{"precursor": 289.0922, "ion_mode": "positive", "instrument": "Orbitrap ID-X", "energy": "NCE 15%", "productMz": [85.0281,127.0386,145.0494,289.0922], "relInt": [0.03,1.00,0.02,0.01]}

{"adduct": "[M+H]+", "formula": "C12H16O8", "neutral_losses": "C6H10O5 (an anhydrohexose) to 127.0386", "class": "Organic oxygen compounds > Organooxygen compounds > Carbohydrates and carbohydrate conjugates", "groups": "alcohol; glycoside", "name": "Dianthoside", "smiles": "Cc1occc(=O)c1OC1OC(CO)C(O)C(O)C1O"}
